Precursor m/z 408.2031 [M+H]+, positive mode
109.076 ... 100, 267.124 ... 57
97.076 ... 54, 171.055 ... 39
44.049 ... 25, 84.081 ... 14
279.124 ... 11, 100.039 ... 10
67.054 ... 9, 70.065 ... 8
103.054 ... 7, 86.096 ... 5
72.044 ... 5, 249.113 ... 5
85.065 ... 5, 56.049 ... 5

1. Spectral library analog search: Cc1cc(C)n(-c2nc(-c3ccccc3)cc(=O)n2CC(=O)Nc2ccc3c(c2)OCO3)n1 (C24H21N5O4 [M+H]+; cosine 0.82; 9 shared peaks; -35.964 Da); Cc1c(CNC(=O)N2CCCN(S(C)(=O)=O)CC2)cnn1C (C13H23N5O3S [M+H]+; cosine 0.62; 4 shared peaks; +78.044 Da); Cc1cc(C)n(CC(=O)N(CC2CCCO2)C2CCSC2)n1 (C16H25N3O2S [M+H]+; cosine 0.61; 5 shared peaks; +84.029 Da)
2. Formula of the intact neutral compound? C22H25N5O3
3. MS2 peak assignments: 267.124 C15H15N4O+; 171.055 C10H7N2O+; 97.076 C5H9N2+; 84.081 C5H10N+; 44.049 C2H6N+
4. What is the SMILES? Cc1cc(C)n(-c2nc(-c3ccccc3)cc(=O)n2CC(=O)NCC2CCCO2)n1
5. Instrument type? Orbitrap ID-X
6. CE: NCE 60
